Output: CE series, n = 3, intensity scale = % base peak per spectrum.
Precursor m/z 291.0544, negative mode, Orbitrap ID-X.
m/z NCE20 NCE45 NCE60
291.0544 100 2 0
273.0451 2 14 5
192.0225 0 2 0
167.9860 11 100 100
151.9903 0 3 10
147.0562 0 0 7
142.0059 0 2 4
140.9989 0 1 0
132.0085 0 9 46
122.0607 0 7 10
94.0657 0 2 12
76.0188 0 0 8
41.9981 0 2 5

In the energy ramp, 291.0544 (C14H12ClN2O3-) starts as the base peak and 167.9860 (C7H3ClNO2-) ends as it.
{"adduct": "[M-H]-", "formula": "C14H13ClN2O3", "smiles": "CCc1cc(C(=O)Nc2ccc(Cl)cc2O)cc(=O)[nH]1"}
